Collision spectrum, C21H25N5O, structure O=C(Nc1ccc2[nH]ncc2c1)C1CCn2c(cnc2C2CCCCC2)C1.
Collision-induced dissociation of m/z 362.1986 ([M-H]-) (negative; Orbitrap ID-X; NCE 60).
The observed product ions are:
BIG PEAKS, >30%: 67.0183, 132.0561
MID-SIZE PEAKS, 5-30%: 105.0452, 131.0482, 175.1232
SMALL PEAKS, <5%: 103.0423, 104.0500, 158.0353, 203.1544, 362.2010
